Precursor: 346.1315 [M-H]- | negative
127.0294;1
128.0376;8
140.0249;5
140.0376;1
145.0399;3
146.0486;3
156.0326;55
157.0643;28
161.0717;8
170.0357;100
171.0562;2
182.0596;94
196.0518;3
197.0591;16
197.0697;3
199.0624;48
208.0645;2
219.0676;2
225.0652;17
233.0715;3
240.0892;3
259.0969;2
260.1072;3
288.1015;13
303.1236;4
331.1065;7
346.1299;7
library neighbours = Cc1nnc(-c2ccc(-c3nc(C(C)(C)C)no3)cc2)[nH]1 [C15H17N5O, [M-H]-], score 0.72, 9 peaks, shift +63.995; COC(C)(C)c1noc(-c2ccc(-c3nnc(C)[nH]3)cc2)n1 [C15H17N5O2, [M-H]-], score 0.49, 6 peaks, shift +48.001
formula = C19H17N5O2
precursor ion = C19H16N5O2-
neutral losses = CH3 (a methyl radical) to 331.1065
name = 3-[(4-methoxyphenyl)methyl]-5-[4-(5-methyl-4H-1,2,4-triazol-3-yl)phenyl]-1,2,4-oxadiazole
smiles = COc1ccc(Cc2noc(-c3ccc(-c4nnc(C)[nH]4)cc3)n2)cc1
instrument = Bruker timsTOF Pro 2
collision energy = 40 eV
ccs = 198.8
